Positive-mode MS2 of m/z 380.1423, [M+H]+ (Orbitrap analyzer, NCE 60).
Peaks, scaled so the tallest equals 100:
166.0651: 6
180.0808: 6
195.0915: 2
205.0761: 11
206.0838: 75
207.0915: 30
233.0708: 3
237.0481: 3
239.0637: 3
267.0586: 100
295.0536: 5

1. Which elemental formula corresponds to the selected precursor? C21H22N3O2S+
2. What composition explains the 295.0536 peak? C16H11N2O2S+
3. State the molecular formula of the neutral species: C21H21N3O2S
4. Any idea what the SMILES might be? O=C(CSc1nccn(-c2cccc3ccccc23)c1=O)NC1CCCC1
